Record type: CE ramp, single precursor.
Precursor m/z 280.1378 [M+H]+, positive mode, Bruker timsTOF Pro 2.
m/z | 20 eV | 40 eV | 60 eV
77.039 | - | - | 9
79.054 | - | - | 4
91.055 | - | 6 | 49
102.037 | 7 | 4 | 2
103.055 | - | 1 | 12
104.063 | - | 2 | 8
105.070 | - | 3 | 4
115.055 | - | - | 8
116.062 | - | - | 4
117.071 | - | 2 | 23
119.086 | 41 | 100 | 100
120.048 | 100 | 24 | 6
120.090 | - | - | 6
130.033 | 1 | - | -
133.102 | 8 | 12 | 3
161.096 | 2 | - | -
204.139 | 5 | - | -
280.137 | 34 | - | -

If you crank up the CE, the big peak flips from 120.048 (C4H10NOS+) to 119.086 (C9H11+).
Question: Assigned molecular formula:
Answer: C15H21NO2S
Question: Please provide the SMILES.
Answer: C(CC(=O)N1CCS(=O)CC1)c1ccc(C)cc1C
Question: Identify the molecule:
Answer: 4-[3-(2,4-dimethylphenyl)propanoyl]-1lambda4-thiomorpholin-1-one
